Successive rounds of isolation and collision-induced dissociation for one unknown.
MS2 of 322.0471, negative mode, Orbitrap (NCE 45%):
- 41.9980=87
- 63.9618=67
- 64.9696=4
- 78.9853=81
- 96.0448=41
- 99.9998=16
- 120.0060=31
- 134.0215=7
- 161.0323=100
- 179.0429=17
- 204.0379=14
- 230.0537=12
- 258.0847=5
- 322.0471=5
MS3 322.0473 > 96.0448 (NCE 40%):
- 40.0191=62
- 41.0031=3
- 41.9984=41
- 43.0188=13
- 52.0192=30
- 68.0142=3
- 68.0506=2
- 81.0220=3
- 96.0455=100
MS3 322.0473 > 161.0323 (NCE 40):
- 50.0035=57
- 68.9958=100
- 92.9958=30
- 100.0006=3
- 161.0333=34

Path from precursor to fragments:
C11H11F3N3O3S- -(C6H5F3N2O2S)-> C5H6NO-
C11H11F3N3O3S- -(C5H7NO3S)-> C6H4F3N2-
{"adduct": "[M-H]-", "formula": "C11H12F3N3O3S", "smiles": "Cc1nc(C(=O)NC2CCS(=O)(=O)C2)cc(C(F)(F)F)n1"}
